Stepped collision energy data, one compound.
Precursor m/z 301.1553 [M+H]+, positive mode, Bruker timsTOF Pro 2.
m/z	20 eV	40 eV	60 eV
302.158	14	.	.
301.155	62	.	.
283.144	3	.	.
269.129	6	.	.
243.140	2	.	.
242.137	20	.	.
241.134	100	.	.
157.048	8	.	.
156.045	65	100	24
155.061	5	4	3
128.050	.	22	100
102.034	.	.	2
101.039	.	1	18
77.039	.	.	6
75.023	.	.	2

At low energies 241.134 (C15H17N2O+) dominates the spectrum; 128.050 (C9H6N+) does so at high energies.
Molecular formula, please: C17H20N2O3. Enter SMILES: COC(=O)C(NC(=O)c1cccc2cccnc12)C(C)(C)C.
